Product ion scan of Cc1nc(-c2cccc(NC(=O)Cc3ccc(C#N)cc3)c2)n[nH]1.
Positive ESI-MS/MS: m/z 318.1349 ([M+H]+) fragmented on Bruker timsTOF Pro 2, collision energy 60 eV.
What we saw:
big peaks (over 30%) | 89.040, 116.051, 119.061, 147.080
mid-size peaks (5 to 30%) | 92.051, 107.061, 174.090, 175.099
